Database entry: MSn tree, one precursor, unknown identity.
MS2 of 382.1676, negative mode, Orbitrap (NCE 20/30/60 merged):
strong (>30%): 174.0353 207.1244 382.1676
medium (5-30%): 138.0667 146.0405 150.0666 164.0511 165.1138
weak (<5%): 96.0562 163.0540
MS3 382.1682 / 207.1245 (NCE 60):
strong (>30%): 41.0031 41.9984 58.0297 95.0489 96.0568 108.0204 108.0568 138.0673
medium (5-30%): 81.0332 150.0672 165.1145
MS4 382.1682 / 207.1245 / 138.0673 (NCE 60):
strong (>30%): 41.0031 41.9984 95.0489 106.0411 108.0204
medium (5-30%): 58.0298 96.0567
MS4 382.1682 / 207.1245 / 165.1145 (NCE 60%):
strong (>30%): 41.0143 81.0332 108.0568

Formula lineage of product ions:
C20H21FN5O2-, minus C10H6FNO gives C10H15N4O-, minus C4H7N gives C6H8N3O-
C20H21FN5O2-, minus C10H6FNO gives C10H15N4O-, minus C2H2O gives C8H13N4-
Q: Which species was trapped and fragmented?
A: [M-H]-
Q: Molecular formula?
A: C20H22FN5O2
Q: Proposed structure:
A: CC(=O)Nc1cn[nH]c1C1CCCN(C(=O)Cc2c[nH]c3cc(F)ccc23)C1
